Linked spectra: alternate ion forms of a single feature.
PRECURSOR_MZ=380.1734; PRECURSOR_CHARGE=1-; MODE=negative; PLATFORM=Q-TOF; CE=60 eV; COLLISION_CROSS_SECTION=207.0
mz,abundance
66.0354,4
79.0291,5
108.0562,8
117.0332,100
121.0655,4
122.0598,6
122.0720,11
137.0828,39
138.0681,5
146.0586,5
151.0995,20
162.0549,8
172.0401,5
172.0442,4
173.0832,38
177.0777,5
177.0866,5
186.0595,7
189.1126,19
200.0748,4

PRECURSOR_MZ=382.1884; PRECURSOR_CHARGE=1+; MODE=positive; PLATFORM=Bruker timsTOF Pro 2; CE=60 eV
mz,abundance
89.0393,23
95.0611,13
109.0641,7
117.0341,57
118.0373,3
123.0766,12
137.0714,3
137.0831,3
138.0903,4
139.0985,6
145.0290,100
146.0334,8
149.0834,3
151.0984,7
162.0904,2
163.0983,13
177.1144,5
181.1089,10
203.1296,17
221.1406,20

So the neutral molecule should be 381.1807 from 380.1734 as [M-H]-, 381.1811 from 382.1884 as [M+H]+.
Neutral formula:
C20H23N5O3
Which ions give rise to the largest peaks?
from the [M-H]- precursor, 186.0595 C11H8NO2-, 151.0995 C7H11N4-, 138.0681 C6H8N3O-, 122.0720 C6H8N3-, 108.0562 C5H6N3-
Structure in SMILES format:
N(C)(C)c1cc(N2CC(O)CC2CNC(=O)c2ccc3ccoc3c2)ncn1
Best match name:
N-{[(2R,4R)-1-[6-(dimethylamino)pyrimidin-4-yl]-4-hydroxypyrrolidin-2-yl]methyl}-1-benzofuran-6-carboxamide
